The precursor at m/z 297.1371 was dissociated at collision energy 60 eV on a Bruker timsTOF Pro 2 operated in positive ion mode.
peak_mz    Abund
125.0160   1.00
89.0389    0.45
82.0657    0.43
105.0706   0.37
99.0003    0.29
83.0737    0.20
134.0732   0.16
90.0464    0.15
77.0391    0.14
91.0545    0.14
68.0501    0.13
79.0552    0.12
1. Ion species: [M+H]+
2. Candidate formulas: C15H21ClN2O2 (+2.3 ppm), C13H17FN4O3 (+4.6 ppm), C11H19F3N4S (+5.3 ppm), C16H16N4O2 (+8.4 ppm), C12H21FO7 (+9.1 ppm); 29 CHNOPSFCl formulas within 10 ppm
3. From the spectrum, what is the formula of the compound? C15H21ClN2O2
4. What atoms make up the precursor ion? C15H22ClN2O2+
5. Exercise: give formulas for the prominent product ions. 125.0160 C7H6Cl+, 105.0706 C8H9+, 99.0003 C5H4Cl+, 90.0464 C7H6+, 89.0389 C7H5+, 83.0737 C5H9N+, 82.0657 C5H8N+, 77.0391 C6H5+
6. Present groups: amide, primary amine, benzene ring, piperidine, aryl chloride
7. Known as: 1-(4-aminopiperidin-1-yl)-2-(2-chloro-5-methylphenoxy)propan-1-one
8. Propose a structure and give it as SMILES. Cc1ccc(Cl)c(OC(C)C(=O)N2CCC(N)CC2)c1
